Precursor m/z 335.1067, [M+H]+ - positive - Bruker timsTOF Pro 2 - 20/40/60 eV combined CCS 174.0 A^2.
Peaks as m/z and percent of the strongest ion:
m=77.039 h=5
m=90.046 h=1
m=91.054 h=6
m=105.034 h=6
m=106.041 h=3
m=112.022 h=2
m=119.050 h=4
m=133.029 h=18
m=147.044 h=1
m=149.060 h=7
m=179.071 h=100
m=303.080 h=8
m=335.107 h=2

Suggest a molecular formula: C16H18N2O4S
Proposed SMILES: COC(=O)c1cc(CNC(=O)Cc2csc(C)n2)ccc1OC
